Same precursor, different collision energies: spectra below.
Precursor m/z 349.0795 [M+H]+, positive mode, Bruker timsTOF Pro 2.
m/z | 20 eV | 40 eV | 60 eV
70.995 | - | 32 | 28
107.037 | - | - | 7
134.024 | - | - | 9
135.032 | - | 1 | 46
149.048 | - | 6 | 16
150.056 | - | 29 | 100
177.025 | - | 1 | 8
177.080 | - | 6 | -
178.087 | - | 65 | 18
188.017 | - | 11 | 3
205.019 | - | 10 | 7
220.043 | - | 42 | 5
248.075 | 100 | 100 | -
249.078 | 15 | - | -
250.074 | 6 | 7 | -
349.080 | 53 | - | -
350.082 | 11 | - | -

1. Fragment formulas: 248.075 C13H14NO2S+; 220.043 C11H10NO2S+; 188.017 C10H6NOS+
2. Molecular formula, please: C15H16N4O2S2
3. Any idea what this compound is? 3-({[2-(4-ethoxy-3-methoxyphenyl)-1,3-thiazol-4-yl]methyl}sulfanyl)-4H-1,2,4-triazole
4. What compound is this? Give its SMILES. CCOc1ccc(-c2nc(CSc3nnc[nH]3)cs2)cc1OC
